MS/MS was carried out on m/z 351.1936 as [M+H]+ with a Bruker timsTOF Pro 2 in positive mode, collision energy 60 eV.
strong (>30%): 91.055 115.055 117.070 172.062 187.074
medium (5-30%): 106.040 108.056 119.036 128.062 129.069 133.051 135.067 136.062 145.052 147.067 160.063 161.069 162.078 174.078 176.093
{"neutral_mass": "350.1855", "precursor_ion": "C19H23N6O+", "formula": "C19H22N6O", "smiles": "C1CC(c2ccccc2)C(CO)CN1c1ncnc(-n2cccn2)c1N"}
